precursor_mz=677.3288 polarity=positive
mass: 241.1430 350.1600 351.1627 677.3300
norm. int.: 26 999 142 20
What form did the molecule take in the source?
[2M+Na]+
Exact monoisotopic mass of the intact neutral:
327.1695
Which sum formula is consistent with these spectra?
C17H21N5O2
Which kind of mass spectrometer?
Bruker timsTOF Pro 2
Collision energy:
stepped 20/40/60 eV
CCS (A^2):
255.5
